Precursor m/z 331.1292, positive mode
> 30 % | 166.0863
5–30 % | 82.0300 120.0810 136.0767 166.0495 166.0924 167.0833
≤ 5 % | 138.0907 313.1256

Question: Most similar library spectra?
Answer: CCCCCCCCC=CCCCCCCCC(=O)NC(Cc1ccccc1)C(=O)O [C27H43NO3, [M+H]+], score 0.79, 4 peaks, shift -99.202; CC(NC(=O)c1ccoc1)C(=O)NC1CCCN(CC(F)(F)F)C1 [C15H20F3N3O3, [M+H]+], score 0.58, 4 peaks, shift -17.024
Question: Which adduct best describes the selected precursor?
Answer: [M+H]+
Question: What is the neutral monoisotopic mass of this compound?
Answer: 330.1216
Question: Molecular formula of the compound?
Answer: C17H18N2O5
Question: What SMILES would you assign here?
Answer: Cc1cc(C2(NC(=O)c3cccc(C(=O)O)c3)CCOCC2)on1
Question: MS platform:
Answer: Bruker timsTOF Pro 2
Question: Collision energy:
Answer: 20 eV
Question: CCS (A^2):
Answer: 240.1
